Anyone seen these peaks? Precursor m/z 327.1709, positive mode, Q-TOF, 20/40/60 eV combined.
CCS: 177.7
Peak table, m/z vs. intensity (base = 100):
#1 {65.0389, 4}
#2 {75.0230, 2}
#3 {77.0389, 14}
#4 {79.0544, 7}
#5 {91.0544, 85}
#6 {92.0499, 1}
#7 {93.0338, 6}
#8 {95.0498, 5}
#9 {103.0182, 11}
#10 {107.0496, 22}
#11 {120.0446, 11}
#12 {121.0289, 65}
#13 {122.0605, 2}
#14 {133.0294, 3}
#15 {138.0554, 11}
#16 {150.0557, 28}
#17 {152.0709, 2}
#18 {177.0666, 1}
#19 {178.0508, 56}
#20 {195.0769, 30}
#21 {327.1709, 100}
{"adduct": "[M+H]+", "formula": "C19H22N2O3", "rdbe": "10", "groups": "amide; benzene ring", "smiles": "CC(CCc1ccccc1)NC(=O)c1ccc(OCC(N)=O)cc1"}
